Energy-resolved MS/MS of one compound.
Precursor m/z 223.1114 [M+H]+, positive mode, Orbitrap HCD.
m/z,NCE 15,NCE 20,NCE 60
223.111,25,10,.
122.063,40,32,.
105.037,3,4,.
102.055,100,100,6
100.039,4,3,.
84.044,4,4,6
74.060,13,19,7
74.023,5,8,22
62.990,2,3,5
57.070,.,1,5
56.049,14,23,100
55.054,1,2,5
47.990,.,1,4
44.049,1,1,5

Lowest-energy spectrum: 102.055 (C4H8NO2+) on top. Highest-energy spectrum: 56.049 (C3H6N+) on top.
1. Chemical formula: C8H18N2O3S
2. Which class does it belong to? Carboxylic acids and derivatives / Amino acids, peptides, and analogues
3. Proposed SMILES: CCCCS(=N)(=O)CCC(N)C(=O)O
